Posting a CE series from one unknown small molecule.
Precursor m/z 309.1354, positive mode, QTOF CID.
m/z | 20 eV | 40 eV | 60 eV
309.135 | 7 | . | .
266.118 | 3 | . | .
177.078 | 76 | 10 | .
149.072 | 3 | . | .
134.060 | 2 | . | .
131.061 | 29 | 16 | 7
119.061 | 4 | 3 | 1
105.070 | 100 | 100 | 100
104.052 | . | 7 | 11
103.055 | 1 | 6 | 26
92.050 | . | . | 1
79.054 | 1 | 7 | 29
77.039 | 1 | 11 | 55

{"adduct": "[M+H]+", "fragments": "177.078 C8H9N4O+; 105.070 C8H9+; 103.055 C8H7+; 79.054 C6H7+; 77.039 C6H5+", "formula": "C17H16N4O2", "smiles": "O(Cc1nnnn1-c1ccccc1)C(=O)C(C)c1ccccc1"}
